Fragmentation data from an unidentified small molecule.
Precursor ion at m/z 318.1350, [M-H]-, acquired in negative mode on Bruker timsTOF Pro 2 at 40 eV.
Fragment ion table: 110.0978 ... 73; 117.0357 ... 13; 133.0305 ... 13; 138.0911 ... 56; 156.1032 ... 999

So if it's [M-H]-, the molecule itself is 318.1350 + 1.0073 = 319.1423 Da.
Mass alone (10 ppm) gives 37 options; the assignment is C17H21NO5, error +1.0 ppm, RDBE 8.
With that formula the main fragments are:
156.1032 C8H14NO2-, loss of C9H6O3
138.0911 C8H12NO-, loss of C9H8O4
110.0978 C7H12N-, loss of C10H8O5
Substructure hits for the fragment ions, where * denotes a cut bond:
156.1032 *N1CCCCC1CCC(=O)O
110.0978 *CCC1CCCCN1*
The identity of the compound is O=C(O)CCC1CCCCN1C(=O)Cc1ccc2c(c1)OCO2, formula C17H21NO5.
